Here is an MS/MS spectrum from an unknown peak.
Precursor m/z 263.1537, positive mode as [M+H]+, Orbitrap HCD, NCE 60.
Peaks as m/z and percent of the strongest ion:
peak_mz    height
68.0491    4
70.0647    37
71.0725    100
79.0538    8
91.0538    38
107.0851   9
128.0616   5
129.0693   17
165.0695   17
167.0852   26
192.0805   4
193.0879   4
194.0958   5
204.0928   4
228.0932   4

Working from [M+H]+: M = 263.1537 - 1.0073 = 262.1464 Da.
Of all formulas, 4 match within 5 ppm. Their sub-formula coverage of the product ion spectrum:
C10H22N4O2S +0.3 ppm, 61%
C8H16F2N8 -0.7 ppm, 99%
C18H18N2 -2.2 ppm, 99%
Fragment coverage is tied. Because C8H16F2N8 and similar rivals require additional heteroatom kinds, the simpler C18H18N2 is chosen (-2.2 ppm; RDBE 11).
Observed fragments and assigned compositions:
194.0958 C14H12N+, loss of C4H7N
167.0852 C13H11+, loss of C5H8N2
165.0695 C13H9+, loss of C5H10N2
128.0616 C10H8+, loss of C8H11N2
79.0538 C6H7+, loss of C12H12N2
71.0725 C4H9N+, loss of C14H10N
70.0647 C4H8N+, loss of C14H11N; pyrrolinium (proline/pyrrolidine immonium)
Annotation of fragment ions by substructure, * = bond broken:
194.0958 *C(C#N)(c1ccccc1)c1ccccc1
167.0852 *C(*)(c1ccccc1)c1ccccc1
165.0695 *C(*)(c1ccccc1)c1ccccc1
71.0725 *C1CCNC1
Solution: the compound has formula C18H18N2 and SMILES N#CC(c1ccccc1)(c1ccccc1)C1CCNC1.
